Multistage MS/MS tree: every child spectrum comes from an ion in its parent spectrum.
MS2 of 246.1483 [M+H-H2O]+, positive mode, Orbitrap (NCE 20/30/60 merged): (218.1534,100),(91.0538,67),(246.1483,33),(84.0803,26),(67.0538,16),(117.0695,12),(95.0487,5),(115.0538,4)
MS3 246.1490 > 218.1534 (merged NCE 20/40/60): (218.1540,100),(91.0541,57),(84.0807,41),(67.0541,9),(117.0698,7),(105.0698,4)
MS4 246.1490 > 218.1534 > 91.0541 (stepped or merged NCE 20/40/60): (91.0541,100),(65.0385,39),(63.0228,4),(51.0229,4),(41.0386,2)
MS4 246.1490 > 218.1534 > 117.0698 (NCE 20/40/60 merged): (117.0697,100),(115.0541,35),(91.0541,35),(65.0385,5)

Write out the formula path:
C15H20NO2+ -(CO)-> C14H20NO+ -(C7H13NO)-> C7H7+
C15H20NO2+ -(CO)-> C14H20NO+ -(C5H11NO)-> C9H9+
Which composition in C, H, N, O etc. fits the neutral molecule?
C15H21NO3
In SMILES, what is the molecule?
O=C(O)C1(NC(CO)Cc2ccccc2)CCCC1
